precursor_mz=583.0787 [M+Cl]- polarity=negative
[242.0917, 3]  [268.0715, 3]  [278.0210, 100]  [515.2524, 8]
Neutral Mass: 548.1095
Formula: C23H16F8N4O3
Smiles: CNC(=O)c1cc(Oc2ccc(NC(=O)Nc3cc(C(F)(C(F)(F)F)C(F)(F)F)ccc3F)cc2)ccn1
Name: APS6-45
Instrument: Orbitrap ID-X
Collision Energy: NCE 30
